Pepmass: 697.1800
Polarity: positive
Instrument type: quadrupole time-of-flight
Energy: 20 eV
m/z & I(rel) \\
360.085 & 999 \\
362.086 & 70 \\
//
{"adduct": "[2M+Na]+", "formula": "C14H18F3NO3S"}
